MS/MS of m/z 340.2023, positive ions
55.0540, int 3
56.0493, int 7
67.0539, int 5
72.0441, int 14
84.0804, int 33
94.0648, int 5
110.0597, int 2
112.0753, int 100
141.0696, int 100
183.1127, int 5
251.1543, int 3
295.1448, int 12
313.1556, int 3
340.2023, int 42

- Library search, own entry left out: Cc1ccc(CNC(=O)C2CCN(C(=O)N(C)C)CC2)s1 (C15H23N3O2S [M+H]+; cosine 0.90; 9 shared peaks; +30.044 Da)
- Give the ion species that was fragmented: [M+H]+
- what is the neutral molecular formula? C20H25N3O2
- Do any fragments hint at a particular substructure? 84.0804 = tetrahydropyridinium (piperidine type)
- Deduced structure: C(=O)(N(C)C)N1CCC(C(=O)NCc2cccc3ccccc23)CC1
- Instrument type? Orbitrap ID-X
- Which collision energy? merged NCE 15/20/30/60
